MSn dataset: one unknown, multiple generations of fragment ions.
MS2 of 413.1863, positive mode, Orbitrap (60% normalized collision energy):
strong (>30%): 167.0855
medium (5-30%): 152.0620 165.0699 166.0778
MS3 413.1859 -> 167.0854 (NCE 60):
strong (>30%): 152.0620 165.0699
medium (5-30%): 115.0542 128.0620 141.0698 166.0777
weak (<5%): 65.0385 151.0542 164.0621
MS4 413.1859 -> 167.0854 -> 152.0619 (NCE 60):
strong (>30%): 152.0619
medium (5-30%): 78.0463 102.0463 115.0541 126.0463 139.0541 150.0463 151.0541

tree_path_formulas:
C26H25N2O3+ -(C13H14N2O3)-> C13H11+ -(CH3)-> C12H8+
{"adduct": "[M+H]+", "formula": "C26H24N2O3", "smiles": "O=C1OC2(CCN(C(=O)NC(c3ccccc3)c3ccccc3)CC2)c2ccccc21"}
